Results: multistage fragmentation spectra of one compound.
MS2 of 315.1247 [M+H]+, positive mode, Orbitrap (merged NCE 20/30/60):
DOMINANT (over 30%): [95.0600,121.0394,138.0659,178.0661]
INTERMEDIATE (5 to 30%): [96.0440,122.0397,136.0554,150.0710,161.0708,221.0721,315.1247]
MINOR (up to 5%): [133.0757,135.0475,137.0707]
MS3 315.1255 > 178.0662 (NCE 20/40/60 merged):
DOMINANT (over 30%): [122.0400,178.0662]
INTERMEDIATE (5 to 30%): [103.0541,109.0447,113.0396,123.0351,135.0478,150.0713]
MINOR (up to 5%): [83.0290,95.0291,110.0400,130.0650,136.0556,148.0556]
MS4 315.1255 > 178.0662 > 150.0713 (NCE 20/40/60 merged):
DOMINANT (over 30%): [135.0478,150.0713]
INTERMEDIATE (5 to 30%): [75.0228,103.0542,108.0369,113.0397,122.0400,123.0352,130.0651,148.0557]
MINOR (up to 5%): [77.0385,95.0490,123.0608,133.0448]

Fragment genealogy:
C16H16FN4O2+ -(C6H7N3O)-> C10H9FNO+ -(CO)-> C9H9FN+
{"formula": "C16H15FN4O2", "smiles": "N(C(=O)Nc1ccccn1)C1CC(=O)N(c2ccc(F)cc2)C1"}
